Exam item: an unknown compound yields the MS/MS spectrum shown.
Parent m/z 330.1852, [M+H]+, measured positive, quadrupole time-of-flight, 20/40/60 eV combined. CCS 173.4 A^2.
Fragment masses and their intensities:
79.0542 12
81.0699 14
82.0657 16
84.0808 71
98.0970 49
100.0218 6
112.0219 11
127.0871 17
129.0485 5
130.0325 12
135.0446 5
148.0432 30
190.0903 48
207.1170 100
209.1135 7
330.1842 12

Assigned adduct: [M+H]+. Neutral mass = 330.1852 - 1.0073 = 329.1779 Da.
The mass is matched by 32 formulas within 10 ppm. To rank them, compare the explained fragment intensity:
C15H27N3O3S +1.9 ppm, 98%
C9H28N7O2PS +5.0 ppm, 93%
C13H24FN7S -5.7 ppm, 90%
C13H21F2N7O +1.1 ppm, 89%
C15H27N3O3S is favoured by the fragmentation data (+1.9 ppm; RDBE 4).
Taking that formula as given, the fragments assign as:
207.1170 C8H19N2O2S+, loss of C7H9NO
190.0903 C8H16NO2S+, loss of C7H12N2O
148.0432 C5H10NO2S+, loss of C10H18N2O
98.0970 C6H12N+, loss of C9H16N2O3S
84.0808 C5H10N+, loss of C10H18N2O3S; tetrahydropyridinium (piperidine type)
Structural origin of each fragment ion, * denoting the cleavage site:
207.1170 *NC1CCN(S(=O)(=O)C(C)C)CC1
190.0903 *C1CCN(S(=O)(=O)C(C)C)CC1
98.0970 *NC(C#C)C(C)C
84.0808 *C1CCN(*)CC1
Best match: C#CC(NC(=O)NC1CCN(S(=O)(=O)C(C)C)CC1)C(C)C [C15H27N3O3S]
Note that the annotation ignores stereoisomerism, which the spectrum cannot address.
